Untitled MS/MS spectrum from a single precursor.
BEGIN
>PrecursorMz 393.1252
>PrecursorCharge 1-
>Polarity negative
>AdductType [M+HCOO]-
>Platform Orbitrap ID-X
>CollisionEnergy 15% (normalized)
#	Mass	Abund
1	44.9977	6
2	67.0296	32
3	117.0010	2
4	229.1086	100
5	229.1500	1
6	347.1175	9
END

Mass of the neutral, [M+HCOO]- basis: 393.1252 - 44.9982 = 348.1270 Da
Against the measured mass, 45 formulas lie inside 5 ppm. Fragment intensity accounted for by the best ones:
C9H26ClN6O2PS +1.7 ppm, 100%
C10H22F2N4O5S -2.6 ppm, 100%
C8H22ClFN8O2S +3.2 ppm, 100%
C16H20N4O3S +4.0 ppm, 100%
C11H26FN2O5PS -4.1 ppm, 100%
Tied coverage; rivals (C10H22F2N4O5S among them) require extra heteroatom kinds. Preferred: C16H20N4O3S, +4.0 ppm, RDBE 9.
Explained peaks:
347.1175 C16H19N4O3S-, loss of formic acid from the adduct (CH2O2)
67.0296 C3H3N2-, loss of C14H18N2O5S
Assign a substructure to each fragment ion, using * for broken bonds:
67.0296 *n1ccnc1
These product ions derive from CN(C(=O)NCc1ccccc1-n1ccnc1)C1CCS(=O)(=O)C1, molecular formula C16H20N4O3S.
